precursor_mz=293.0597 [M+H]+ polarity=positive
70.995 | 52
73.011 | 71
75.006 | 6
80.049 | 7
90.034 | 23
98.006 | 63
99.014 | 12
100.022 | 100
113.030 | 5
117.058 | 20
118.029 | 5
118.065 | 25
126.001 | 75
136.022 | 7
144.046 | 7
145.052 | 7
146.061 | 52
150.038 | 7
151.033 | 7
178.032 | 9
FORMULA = C13H12N2O4S
PRECURSOR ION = C13H13N2O4S+
FRAGMENTS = 126.001 C5H4NOS+, 118.029 C7H4NO+, 100.022 C4H6NS+, 99.014 C4H5NS+, 98.006 C4H4NS+, 90.034 C6H4N+, 80.049 C5H6N+, 75.006 C2H3O3+
RDBE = 9
GROUPS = carboxylic acid; amide; benzene ring; thiazole
SMILES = n1csc(C(=O)Nc2cccc(OCC(=O)O)c2)c1C
NAME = 2-[3-(4-methyl-1,3-thiazole-5-amido)phenoxy]acetic acid
INSTRUMENT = Bruker timsTOF Pro 2
COLLISION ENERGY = 60 eV
CCS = 159.8
